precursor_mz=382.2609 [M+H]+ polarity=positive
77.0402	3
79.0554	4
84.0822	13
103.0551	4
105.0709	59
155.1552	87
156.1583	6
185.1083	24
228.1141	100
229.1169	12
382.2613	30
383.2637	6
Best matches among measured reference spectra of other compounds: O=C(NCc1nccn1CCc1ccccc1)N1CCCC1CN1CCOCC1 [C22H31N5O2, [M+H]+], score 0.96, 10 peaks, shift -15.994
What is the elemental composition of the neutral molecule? C22H31N5O
Annotated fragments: 228.1141 C13H14N3O+, 185.1083 C12H13N2+, 155.1552 C9H19N2+, 105.0709 C8H9+, 103.0551 C8H7+, 84.0822 C5H10N+, 79.0554 C6H7+, 77.0402 C6H5+
Ring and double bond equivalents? 10
What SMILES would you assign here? O=C(NCc1nccn1CCc1ccccc1)N1CCC(CN2CCCC2)C1
Instrument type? Bruker timsTOF Pro 2
Energy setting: stepped 20/40/60 eV
Collision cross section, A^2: 189.9
